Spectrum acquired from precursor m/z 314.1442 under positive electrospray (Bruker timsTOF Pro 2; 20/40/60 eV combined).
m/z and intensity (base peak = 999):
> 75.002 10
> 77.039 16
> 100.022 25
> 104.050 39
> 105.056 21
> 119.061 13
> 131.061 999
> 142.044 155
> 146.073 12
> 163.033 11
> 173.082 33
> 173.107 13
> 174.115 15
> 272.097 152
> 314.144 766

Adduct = [M+H]+
Formula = C16H19N5S
Smiles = CC(C)n1cnc2ccc(CNc3nc(C4CC4)ns3)cc21
